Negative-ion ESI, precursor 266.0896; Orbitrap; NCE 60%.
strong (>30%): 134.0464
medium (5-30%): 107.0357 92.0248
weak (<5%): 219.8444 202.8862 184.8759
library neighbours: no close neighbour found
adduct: [M-H]-
candidate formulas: C10H13N5O4 (+0.5 ppm), C12H20Cl2FN (+4.5 ppm), C11H9N9 (-4.5 ppm); 7 CHNOPSFCl formulas within 5 ppm
formula: C10H13N5O4
rdbe: 7
class: Nucleosides, nucleotides, and analogues > Purine nucleosides
np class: Carbohydrates / Nucleosides
groups: alcohol, imidazole, pyrimidine
smiles: OC1C(O)C(CO)OC1n1cnc2c(N)ncnc21
reported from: Crocus sativus, Ophiocordyceps sinensis, Panax ginseng, among others
